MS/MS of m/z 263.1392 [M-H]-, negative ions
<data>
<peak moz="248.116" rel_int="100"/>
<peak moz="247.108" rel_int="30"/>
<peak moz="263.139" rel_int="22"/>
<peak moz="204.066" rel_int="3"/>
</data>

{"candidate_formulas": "C9H21ClN6O (-0.2 ppm), C8H21N6O2P (+0.4 ppm), C14H20N2O3 (-3.5 ppm); 6 CHNOPSFCl formulas within 5 ppm", "formula": "C14H20N2O3", "precursor_ion": "C14H19N2O3-", "fragments": "248.116 C13H16N2O3-, 247.108 C13H15N2O3-", "neutral_losses": "CH3 (a methyl radical) to 248.116", "class": "Phenylpropanoids and polyketides > Cinnamic acids and derivatives", "np_class": "Alkaloids; Ornithine alkaloids; Polyamines", "name": "Feruloylputrescine", "smiles": "COc1cc(C=CC(=O)NCCCCN)ccc1O", "instrument": "Orbitrap ID-X", "collision_energy": "NCE 30%"}
